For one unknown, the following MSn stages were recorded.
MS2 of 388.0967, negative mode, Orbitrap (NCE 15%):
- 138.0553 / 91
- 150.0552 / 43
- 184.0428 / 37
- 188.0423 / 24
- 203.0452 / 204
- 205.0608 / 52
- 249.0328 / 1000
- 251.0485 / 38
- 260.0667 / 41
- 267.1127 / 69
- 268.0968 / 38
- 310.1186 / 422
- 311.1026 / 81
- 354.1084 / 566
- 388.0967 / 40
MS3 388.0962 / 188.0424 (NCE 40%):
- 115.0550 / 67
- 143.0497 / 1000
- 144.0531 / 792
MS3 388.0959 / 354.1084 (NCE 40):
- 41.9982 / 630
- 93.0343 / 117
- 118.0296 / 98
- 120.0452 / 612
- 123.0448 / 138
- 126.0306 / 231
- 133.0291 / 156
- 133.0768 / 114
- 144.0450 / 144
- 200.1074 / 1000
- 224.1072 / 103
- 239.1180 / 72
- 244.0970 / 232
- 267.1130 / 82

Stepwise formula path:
C18H18N3O5S-, minus C8H10NO5 gives C10H8N2S-
C18H18N3O5S-, minus H2S gives C18H16N3O5-
Question: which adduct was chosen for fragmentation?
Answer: [M-H]-
Question: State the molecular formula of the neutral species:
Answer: C18H19N3O5S
Question: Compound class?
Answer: Organoheterocyclic compounds > Lactams > Beta lactams
Question: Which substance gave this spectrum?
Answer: Cefprozil
Question: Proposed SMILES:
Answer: CC=CC1=C(C(=O)O)N2C(=O)C(NC(=O)C(N)c3ccc(O)cc3)C2SC1
